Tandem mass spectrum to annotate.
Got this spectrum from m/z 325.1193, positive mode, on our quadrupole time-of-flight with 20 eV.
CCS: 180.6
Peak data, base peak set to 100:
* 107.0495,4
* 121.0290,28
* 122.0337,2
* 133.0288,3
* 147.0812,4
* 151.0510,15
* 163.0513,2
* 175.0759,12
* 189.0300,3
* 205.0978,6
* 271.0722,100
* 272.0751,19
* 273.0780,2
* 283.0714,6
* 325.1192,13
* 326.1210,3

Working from [M+H]+: M = 325.1193 - 1.0073 = 324.1120 Da.
Filtering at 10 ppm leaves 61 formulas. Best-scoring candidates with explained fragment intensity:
C14H23F2O2PS -1.3 ppm, 66%
C9H18FN6O4P +2.8 ppm, 82%
C18H16N2O4 +3.1 ppm, 84%
Top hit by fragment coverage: C18H16N2O4 [+3.1 ppm, RDBE 12]
Identify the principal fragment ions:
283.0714 C15H11N2O4+, loss of C3H6
271.0722 C14H11N2O4+, loss of C4H6
175.0759 C11H11O2+, loss of C7H6N2O2
151.0510 C7H7N2O2+, loss of C11H10O2
121.0290 C7H5O2+, loss of C11H12N2O2
Confirmed: O=C(Nc1ccc2oc(=O)[nH]c2c1)c1ccccc1OC1CCC1 (C18H16N2O4).
